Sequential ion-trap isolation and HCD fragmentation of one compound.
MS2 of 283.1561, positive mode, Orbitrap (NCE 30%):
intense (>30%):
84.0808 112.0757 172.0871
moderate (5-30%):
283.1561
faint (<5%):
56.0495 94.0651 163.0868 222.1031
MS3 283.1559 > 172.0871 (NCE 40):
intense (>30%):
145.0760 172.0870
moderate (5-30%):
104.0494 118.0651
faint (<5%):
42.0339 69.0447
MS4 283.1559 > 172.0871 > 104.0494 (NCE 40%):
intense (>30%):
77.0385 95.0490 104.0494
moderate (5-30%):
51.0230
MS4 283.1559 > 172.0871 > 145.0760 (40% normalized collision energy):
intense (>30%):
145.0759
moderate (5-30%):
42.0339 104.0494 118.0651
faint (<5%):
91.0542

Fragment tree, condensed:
C16H19N4O+ -(C6H9NO)-> C10H10N3+ -(CHN)-> C9H9N2+
adduct	[M+H]+
formula	C16H18N4O
smiles	O=C(Nc1cnc(-c2ccccc2)nc1)C1CCNCC1
